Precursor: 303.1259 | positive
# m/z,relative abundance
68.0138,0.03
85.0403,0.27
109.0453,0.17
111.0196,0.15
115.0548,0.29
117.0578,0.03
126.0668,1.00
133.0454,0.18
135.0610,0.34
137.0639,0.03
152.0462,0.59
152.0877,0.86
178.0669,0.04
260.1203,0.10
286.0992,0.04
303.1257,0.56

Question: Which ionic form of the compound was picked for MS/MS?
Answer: [M+H]+
Question: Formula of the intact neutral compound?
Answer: C15H15FN4O2
Question: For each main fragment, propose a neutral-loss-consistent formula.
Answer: 152.0877 C9H11FN+; 152.0462 C6H6N3O2+; 135.0610 C9H8F+; 133.0454 C9H6F+; 109.0453 C7H6F+
Question: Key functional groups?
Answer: methoxy; urea; benzene ring; pyrimidine; aryl fluoride
Question: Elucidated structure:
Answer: c1nc(NC(=O)NC2(c3ccccc3F)CC2)cc(OC)n1
Question: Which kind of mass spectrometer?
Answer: Bruker timsTOF Pro 2
Question: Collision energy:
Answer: stepped 20/40/60 eV
Question: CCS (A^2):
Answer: 166.2
